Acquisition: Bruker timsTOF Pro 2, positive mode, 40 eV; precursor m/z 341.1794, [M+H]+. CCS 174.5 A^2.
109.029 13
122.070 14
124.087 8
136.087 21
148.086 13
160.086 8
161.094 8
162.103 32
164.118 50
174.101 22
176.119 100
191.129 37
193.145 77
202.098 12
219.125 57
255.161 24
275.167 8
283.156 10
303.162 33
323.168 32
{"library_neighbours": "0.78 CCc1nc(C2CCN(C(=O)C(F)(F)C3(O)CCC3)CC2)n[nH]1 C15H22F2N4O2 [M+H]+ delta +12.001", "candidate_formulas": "C19H24N4S (-0.1 ppm), C16H22F2N4O2 (+3.1 ppm), C16H31ClFO2P (-3.8 ppm), C11H22F6N4O (+6.9 ppm), C15H24N4O5 (-7.5 ppm); 39 CHNOPSFCl formulas within 10 ppm", "formula": "C16H22F2N4O2", "groups": "amide; alcohol; piperidine", "smiles": "O=C(N1CCCC(c2n[nH]c(C3CC3)n2)C1)C(F)(F)C1(O)CCC1"}
